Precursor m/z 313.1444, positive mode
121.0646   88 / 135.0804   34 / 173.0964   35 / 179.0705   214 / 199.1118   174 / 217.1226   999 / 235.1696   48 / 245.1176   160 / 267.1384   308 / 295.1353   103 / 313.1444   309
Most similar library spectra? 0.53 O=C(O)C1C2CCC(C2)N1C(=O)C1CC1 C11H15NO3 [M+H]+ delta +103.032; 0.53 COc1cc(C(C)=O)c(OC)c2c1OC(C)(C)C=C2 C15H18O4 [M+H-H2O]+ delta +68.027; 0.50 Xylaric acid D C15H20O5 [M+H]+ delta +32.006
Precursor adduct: [M+H-H2O]+
Composition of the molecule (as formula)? C19H22O5
Classify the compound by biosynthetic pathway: Terpenoids / Diterpenoids / Colensane and Clerodane diterpenoids
Connectivity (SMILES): CC1=CC(=O)CC2C1(O)CCC(C)C21CC(c2ccoc2)OC1=O
Compound: 5'-(furan-3-yl)-4a-hydroxy-4,7-dimethylspiro[5,6,7,8a-tetrahydro-1H-naphthalene-8,3'-oxolane]-2,2'-dione
Known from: Croton schiedeanus
Instrument: Orbitrap ID-X
Collision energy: 15% (normalized)
